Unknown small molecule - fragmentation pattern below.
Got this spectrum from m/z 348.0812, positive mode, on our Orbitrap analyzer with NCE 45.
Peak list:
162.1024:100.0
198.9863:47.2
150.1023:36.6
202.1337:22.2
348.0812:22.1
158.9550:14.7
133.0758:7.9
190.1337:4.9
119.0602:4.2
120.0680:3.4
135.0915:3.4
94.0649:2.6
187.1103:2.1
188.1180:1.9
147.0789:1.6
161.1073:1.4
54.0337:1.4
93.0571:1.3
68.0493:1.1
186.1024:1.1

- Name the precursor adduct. [M+H]+
- Which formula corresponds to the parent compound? C15H18BrN5
- Compound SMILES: Cc1cc(N2CC(Cn3cc(Br)cn3)C2)nc(C2CC2)n1
